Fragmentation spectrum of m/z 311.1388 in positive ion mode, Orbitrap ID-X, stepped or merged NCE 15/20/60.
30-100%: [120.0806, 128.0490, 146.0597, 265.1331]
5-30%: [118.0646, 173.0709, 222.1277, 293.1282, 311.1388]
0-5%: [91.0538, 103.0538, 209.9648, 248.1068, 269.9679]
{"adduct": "[M+H]+", "formula": "C18H18N2O3", "rdbe": "11", "smiles": "O=C(O)C(Cc1ccccc1)NC(=O)N1CCc2ccccc21"}
